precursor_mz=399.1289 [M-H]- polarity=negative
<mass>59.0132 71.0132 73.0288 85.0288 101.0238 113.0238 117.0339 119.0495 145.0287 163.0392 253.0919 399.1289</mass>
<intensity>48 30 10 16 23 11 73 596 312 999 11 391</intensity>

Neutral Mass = 400.1369
Candidate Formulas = C16H27Cl2F5O (+0.7 ppm), C10H25ClF3N6O3P (-1.2 ppm), C18H24O10 (-1.9 ppm), C11H24N6O8S (-3.6 ppm), C25H21ClN2O (+4.8 ppm); 81 CHNOPSFCl formulas within 5 ppm
Formula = C18H24O10
Class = Glycerolipids
Smiles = C(=O)(C=Cc1ccc(O)cc1)OCC(O)COC1OC(CO)C(O)C(O)C1O
Name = Regaloside A
Instrument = Orbitrap ID-X
Collision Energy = NCE 20/30/60 merged
